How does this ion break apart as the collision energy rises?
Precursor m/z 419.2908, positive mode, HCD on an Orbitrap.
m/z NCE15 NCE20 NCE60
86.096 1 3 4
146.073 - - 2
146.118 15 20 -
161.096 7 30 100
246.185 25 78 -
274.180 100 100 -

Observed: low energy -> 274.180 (C17H24NO2+) base peak; high energy -> 161.096 (C11H13O+) base peak.
What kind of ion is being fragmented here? [M+H]+. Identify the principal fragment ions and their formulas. 274.180 C17H24NO2+; 246.185 C16H24NO+; 161.096 C11H13O+; 146.118 C7H16NO2+. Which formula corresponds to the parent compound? C24H38N2O4. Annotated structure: COC(=O)C(CC(C)C)NC(=O)C(CC(C)C)NC(=O)c1ccc(C(C)(C)C)cc1. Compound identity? methyl N-((4-tert-butylphenyl)carbonyl)leucylleucinate.
